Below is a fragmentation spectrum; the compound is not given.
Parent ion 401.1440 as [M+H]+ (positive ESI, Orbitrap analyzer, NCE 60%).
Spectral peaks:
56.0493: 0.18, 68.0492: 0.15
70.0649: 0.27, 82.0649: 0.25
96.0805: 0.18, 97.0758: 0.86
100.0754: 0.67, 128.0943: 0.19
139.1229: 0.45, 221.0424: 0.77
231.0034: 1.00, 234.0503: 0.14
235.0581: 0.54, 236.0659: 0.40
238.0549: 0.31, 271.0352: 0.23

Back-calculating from [M+H]+, 401.1440 - 1.0073 yields a neutral mass of 400.1367 Da.
Mass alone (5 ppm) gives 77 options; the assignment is C22H25ClN2OS, error -2.2 ppm, RDBE 11.
Assigned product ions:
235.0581 C16H11S+, loss of C6H15ClN2O
231.0034 C13H8ClS+, loss of C9H18N2O
221.0424 C15H9S+, loss of C7H17ClN2O
100.0754 C5H10NO+, loss of C17H16ClNS
97.0758 C5H9N2+, loss of C17H17ClOS
Which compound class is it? Benzothiopyrans / 1-benzothiopyrans
Solution: Zuclopenthixol (C22H25ClN2OS), SMILES c1cccc2c1Sc1ccc(Cl)cc1C2=CCCN1CCN(CCO)CC1.
